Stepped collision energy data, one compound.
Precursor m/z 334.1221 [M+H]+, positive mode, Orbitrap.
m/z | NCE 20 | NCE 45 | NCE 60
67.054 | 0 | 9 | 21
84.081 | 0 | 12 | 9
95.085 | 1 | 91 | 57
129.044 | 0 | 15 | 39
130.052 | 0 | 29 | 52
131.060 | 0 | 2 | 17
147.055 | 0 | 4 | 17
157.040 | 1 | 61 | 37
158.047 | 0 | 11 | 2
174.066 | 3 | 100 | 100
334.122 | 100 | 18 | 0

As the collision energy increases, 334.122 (C16H20N3O3S+) gives way to 174.066 (C9H8N3O+) as the dominant ion.
Write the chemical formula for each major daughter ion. 174.066 C9H8N3O+, 158.047 C9H6N2O+, 157.040 C9H5N2O+, 131.060 C8H7N2+, 130.052 C8H6N2+, 129.044 C8H5N2+, 95.085 C7H11+, 84.081 C5H10N+
Empirical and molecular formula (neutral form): C16H19N3O3S
Which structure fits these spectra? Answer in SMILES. O=C(NC1CCS(=O)(=O)C(C)(C)C1)c1ccnc2ccncc12
